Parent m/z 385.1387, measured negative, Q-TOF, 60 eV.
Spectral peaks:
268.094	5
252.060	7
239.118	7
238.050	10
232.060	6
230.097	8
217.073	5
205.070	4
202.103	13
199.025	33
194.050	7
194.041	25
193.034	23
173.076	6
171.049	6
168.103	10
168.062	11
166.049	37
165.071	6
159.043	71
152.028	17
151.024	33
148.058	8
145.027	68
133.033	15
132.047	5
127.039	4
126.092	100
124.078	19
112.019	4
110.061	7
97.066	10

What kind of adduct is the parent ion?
[M-H]-
Determine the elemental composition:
C18H21F3N2O4
Structure, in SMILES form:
CC(=O)N1CCC(C(=O)N(CC(=O)O)Cc2ccc(C(F)(F)F)cc2)CC1
